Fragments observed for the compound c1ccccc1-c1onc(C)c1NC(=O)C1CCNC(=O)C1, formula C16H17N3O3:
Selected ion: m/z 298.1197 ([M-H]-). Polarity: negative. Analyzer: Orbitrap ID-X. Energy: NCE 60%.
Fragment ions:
(41.9980,100)  (199.0506,37)  (131.0374,24)
